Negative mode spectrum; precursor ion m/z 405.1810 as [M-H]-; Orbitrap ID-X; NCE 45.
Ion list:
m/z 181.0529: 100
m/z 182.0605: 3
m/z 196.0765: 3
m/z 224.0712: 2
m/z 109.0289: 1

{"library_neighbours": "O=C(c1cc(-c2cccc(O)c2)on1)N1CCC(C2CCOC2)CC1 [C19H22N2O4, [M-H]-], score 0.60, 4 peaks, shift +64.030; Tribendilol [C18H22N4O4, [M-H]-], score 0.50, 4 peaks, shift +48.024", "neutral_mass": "406.1893", "formula": "C24H26N2O4", "class": "Carbazoles", "name": "carvedilol", "smiles": "COc1ccccc1OCCNCC(O)COc1cccc2[nH]c3ccccc3c12"}
